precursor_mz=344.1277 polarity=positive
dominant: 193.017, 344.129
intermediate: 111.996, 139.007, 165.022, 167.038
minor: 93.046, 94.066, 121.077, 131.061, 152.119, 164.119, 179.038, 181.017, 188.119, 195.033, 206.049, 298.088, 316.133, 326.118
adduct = [M+H]+
candidate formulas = C17H18ClN5O (+1.3 ppm), C12H23F2N3O2S2 (+1.3 ppm), C15H14FN7O2 (+3.3 ppm); 69 CHNOPSFCl formulas within 10 ppm
formula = C17H18ClN5O
fragments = 193.017 C9H6ClN2O+; 167.038 C8H8ClN2+; 165.022 C8H6ClN2+
smiles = O=c1cc(CN2CCC(c3cn[nH]c3)CC2)nc2ccc(Cl)cn12
name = 7-chloro-2-{[4-(1H-pyrazol-4-yl)piperidin-1-yl]methyl}-4H-pyrido[1,2-a]pyrimidin-4-one
instrument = Bruker timsTOF Pro 2
collision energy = stepped 20/40/60 eV
ccs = 186.3
